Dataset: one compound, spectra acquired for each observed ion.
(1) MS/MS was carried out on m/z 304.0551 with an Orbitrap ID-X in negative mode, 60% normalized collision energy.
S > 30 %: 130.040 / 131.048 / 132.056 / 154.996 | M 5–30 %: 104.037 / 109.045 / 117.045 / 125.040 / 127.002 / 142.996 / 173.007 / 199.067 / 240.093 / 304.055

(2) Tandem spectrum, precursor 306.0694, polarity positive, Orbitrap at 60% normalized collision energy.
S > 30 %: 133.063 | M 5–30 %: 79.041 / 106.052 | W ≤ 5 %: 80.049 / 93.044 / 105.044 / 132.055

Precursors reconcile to 305.0624 from 304.0551 as [M-H]-; 305.0621 from 306.0694 as [M+H]+.
So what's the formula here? C14H12FN3O2S. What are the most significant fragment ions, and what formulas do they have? from the [M+H]+ precursor, 133.063 C7H7N3+. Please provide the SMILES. Cc1cc(F)ccc1S(=O)(=O)Nc1ccn2nccc2c1.
